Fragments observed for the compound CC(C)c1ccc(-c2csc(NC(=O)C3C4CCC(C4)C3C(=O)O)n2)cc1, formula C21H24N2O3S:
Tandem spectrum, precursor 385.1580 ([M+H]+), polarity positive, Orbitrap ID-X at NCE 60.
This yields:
m/z (Th) | Height | assignment
----- | ----- | -----
67.0539 | 22 | C5H7+
73.0281 | 10 | C3H5O2+
93.0696 | 2 | C7H9+
121.0646 | 3 | C8H9O+
132.0442 | 18 | C8H6NO+
135.0260 | 6 | 
139.0750 | 13 | C8H11O2+
150.0369 | 3 | 
150.0548 | 11 | C8H8NO2+
167.0699 | 5 | C9H11O3+
177.0479 | 100 | C9H9N2S+
203.0273 | 5 | C10H7N2OS+
219.0949 | 63 | C12H15N2S+
245.0738 | 4 | C13H13N2OS+
325.1003 | 3 | C18H17N2O2S+
367.1469 | 3 | C21H23N2O2S+
